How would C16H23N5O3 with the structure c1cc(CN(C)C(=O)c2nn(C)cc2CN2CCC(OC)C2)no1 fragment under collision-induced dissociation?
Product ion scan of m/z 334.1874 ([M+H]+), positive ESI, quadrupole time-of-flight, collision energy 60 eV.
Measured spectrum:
80.0510 (2), 82.0297 (4), 93.0457 (4), 95.0612 (10), 107.0613 (5), 123.0562 (100), 134.0724 (4), 135.0559 (3), 162.0672 (6)
